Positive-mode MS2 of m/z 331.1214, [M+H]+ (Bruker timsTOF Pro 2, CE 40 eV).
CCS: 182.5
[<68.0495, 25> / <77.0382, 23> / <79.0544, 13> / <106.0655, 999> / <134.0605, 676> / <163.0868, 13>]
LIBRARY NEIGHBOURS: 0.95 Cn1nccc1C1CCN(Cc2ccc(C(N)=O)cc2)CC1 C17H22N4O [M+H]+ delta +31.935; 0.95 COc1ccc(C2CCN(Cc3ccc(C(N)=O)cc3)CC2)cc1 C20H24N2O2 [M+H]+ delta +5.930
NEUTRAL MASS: 330.1135
FORMULA: C18H19ClN2O2
RDBE: 10
SMILES: O=C(N)c1ccc(CN2CCC(Oc3ccccc3Cl)C2)cc1
